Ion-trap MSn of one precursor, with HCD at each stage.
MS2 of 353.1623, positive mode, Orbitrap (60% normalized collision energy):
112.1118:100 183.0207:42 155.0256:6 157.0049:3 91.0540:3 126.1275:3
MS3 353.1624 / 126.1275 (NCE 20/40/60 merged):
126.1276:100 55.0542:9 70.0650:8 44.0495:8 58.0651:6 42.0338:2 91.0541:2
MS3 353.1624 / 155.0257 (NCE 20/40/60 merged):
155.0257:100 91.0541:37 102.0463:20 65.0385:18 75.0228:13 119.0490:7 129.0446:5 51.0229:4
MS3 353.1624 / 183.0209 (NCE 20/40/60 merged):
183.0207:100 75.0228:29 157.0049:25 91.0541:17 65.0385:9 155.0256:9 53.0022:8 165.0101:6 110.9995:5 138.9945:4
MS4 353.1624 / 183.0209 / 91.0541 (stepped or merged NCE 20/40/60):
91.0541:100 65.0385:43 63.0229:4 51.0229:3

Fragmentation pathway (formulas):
C18H26ClN2O3+, minus C10H10ClNO3 gives C8H16N+
C18H26ClN2O3+, minus C10H18N2O2 gives C8H8ClO+
C18H26ClN2O3+, minus C9H18N2O gives C9H8ClO2+, minus C2HClO2 gives C7H7+
- Adduct: [M+H]+
- Molecular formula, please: C18H25ClN2O3
- Any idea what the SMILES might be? CNCCC1CCN(C(=O)Cc2cc(Cl)c3c(c2)OCCO3)CC1
